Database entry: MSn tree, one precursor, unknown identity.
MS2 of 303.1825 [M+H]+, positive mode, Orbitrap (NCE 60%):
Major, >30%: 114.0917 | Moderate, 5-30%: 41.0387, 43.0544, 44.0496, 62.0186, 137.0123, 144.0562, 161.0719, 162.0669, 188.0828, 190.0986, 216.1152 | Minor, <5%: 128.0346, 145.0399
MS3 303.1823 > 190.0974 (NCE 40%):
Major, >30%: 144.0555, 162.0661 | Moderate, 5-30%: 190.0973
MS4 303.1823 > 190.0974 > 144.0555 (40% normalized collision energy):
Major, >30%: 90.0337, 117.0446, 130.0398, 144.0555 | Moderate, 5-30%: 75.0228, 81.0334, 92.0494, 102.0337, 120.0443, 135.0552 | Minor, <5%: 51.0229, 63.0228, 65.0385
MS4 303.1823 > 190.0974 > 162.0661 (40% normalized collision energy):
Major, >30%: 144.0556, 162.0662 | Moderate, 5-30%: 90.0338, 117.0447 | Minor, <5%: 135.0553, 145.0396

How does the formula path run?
C16H23N4O2+ -(C6H11NO)-> C10H12N3O+ -(C2H6O)-> C8H6N3+
C16H23N4O2+ -(C6H11NO)-> C10H12N3O+ -(C2H4)-> C8H8N3O+
1. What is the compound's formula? C16H22N4O2
2. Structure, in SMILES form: CCn1c(=O)c(NCCNC(=O)C(C)C)nc2ccccc21
